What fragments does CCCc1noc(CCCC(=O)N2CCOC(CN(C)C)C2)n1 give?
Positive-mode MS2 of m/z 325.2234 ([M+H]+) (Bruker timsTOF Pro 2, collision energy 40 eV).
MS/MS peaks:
mz,int %,ion
84.081,83,C5H10N+
85.077,45,C4H9N2+
86.060,21,C4H8NO+
96.045,9,C5H6NO+
97.029,8,C5H5O2+
98.060,5,C5H8NO+
100.076,26,C5H10NO+
102.091,8,C5H12NO+
111.056,38,C5H7N2O+
127.087,4,C6H11N2O+
139.051,100,C6H7N2O2+
139.087,11,C7H11N2O+
145.134,34,C7H17N2O+
153.103,9,C8H13N2O+
154.086,4,C8H12NO2+
181.098,31,C9H13N2O2+
196.096,4,
213.161,5,C11H21N2O2+
241.156,6,
325.224,13,C16H29N4O3+
